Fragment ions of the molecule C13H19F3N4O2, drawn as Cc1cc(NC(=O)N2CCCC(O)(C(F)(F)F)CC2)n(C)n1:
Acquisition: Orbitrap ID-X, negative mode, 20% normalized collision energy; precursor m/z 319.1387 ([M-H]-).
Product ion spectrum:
41.9981 5
57.0341 15
68.9953 20
110.0718 10
112.0763 100
138.0555 15
182.0791 57
249.1350 56
319.1381 92
